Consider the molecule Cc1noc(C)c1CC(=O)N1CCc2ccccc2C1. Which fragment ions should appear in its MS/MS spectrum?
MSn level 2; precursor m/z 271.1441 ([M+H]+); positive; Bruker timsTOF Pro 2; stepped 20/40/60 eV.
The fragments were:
68.0500 [2] C4H6N+, 89.0388 [3] C7H5+, 91.0546 [9] C7H7+, 105.0701 [7] C8H9+, 110.0604 [15] C6H8NO+, 115.0546 [39] C9H7+, 117.0701 [16] C9H9+, 132.0812 [7] C9H10N+, 134.0968 [12] C9H12N+, 138.0558 [3] C7H8NO2+, 140.0498 [9] C10H6N+, 142.0657 [58] C10H8N+, 160.0763 [30] C10H10NO+, 229.1336 [2] C14H17N2O+, 271.1449 [100] C16H19N2O2+
CCS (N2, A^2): 167.6
